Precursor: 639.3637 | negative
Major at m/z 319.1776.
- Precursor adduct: [2M-H]-
- Exact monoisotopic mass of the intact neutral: 320.1848
- Anyone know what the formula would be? C16H24N4O3
- Precursor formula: C32H47N8O6-
- Instrument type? Bruker timsTOF Pro 2
- CE: 20 eV
- Collision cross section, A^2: 251.6
